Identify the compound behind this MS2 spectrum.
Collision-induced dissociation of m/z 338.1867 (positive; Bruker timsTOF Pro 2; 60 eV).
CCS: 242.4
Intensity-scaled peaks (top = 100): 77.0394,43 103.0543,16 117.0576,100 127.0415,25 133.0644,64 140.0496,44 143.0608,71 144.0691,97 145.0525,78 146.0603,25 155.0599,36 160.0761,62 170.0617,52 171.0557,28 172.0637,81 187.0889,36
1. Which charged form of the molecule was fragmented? [M+H]+
2. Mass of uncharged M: 337.1790
3. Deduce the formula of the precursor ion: C20H24N3O2+
4. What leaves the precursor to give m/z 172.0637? C10H16NO
5. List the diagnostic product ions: 77.0394 = phenyl
6. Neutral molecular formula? C20H23N3O2
7. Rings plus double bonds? 11
8. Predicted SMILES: COc1ccc(CCNCc2c[nH]nc2-c2ccc(OC)cc2)cc1
9. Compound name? {[3-(4-methoxyphenyl)-1H-pyrazol-4-yl]methyl}[2-(4-methoxyphenyl)ethyl]amine
